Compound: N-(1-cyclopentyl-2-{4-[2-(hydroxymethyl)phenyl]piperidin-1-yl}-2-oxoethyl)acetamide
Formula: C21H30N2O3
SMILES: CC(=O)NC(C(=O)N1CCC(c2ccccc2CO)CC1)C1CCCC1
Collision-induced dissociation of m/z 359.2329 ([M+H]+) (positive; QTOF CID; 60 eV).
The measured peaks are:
strong (>30%): 81.071 [C6H9+] 98.097 [C6H12N+]
medium (5-30%): 79.055 [C6H7+] 105.070 [C8H9+] 117.070 [C9H9+] 174.128 [C12H16N+]
weak (<5%): 91.055 [C7H7+] 129.071 [C10H9+] 130.078 [C10H10+] 131.086 [C10H11+] 140.107 [C8H14NO+] 145.102 [C11H13+]
